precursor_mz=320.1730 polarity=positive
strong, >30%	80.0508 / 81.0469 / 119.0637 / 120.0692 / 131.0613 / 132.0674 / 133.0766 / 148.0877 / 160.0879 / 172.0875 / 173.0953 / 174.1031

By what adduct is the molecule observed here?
[M+H]+
Molecular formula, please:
C15H21N5O3
Assign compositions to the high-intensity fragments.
174.1031 C10H12N3+, 172.0875 C10H10N3+, 80.0508 C5H6N+
functional_groups:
methoxy; pyrrolidine; pyrimidine
What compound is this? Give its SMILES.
COCc1nc(C)cc(N2CC(OC)CC2c2nc(C)no2)n1
Instrument:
Bruker timsTOF Pro 2
CE:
60 eV
